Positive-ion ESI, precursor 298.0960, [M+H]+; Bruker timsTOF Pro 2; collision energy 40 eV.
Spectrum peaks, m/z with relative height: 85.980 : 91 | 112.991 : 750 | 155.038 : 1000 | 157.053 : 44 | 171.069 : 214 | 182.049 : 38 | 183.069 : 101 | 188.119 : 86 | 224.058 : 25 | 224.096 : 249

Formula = C13H16ClN3O3
Smiles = CC(C)c1ncc(Cl)c(C(=O)NC2(C(=O)O)CCC2)n1
